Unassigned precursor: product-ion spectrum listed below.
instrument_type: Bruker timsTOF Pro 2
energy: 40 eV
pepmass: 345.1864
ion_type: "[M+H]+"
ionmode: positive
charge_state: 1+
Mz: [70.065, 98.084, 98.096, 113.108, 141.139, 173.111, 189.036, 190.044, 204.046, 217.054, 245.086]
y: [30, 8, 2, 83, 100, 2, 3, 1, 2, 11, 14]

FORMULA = C17H24N6S
SMILES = CN1CCN(CCCSc2nnc3n(C)c4ccccc4n23)CC1
